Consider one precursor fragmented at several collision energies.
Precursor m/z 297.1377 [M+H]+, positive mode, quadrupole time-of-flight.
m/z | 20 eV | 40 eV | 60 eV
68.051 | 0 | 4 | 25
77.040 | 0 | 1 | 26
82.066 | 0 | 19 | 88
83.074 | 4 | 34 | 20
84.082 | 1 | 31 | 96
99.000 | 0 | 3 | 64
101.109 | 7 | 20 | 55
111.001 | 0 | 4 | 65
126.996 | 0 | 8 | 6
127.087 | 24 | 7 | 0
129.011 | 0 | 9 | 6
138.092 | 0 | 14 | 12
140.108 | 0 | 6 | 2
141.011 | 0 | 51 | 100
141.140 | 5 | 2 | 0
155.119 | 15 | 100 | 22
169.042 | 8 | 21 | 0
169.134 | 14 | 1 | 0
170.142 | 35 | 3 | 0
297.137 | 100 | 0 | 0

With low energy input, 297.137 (C15H22ClN2O2+) is the prominent product ion; with high energy input, 141.011 (C7H6ClO+) is.
- Top-ranked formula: C15H21ClN2O2
- Inferred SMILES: CCC(Oc1ccccc1Cl)C(=O)N1CCC(CN)C1
